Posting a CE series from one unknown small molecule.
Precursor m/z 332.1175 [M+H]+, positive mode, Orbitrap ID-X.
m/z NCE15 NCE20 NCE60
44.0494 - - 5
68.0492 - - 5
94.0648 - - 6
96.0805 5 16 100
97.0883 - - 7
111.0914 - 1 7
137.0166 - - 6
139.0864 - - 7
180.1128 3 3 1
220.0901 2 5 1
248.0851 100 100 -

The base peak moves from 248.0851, C12H14N3OS+, at the lowest energy to 96.0805, C6H10N+, at the highest.
{"formula": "C15H17N5O2S", "smiles": "Cc1noc(C2CCCCN2Cc2nc(-c3cccs3)no2)n1", "name": "2-(3-METHYL-1,2,4-OXADIAZOL-5-YL)-1-{[3-(THIOPHEN-2-YL)-1,2,4-OXADIAZOL-5-YL]METHYL}PIPERIDINE"}
